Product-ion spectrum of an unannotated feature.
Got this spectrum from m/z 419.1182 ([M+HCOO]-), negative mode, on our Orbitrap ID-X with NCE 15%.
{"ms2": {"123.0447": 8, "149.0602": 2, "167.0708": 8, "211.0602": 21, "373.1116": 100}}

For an [M+HCOO]- ion, the uncharged species has mass 419.1182 - 44.9982 = 374.1200 Da.
Within 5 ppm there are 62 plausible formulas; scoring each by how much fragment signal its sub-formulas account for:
C13H14N10O4 +0.1 ppm, 100%
C17H23FO6S +0.2 ppm, 100%
C20H22O5S +3.2 ppm, 100%
C16H22O10 -3.5 ppm, 100%
Tie-break: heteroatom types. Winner C16H22O10 (-3.5 ppm, RDBE 6); runner-up C13H14N10O4 needs more element kinds.
Product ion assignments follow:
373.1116 C16H21O10-, loss of formic acid from the adduct (CH2O2)
211.0602 C10H11O5-, loss of C7H12O7
167.0708 C9H11O3-, loss of C8H12O9
123.0447 C7H7O2-, loss of C10H16O10
Candidate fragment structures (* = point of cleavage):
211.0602 *OC1OC=C(C(=O)O)C2CC=C(CO)C12
The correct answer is Geniposidic acid, C16H22O10, SMILES O1C(CO)C(O)C(O)C(O)C1OC1OC=C(C(=O)O)C2CC=C(CO)C12.
Natural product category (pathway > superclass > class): Terpenoids / Monoterpenoids
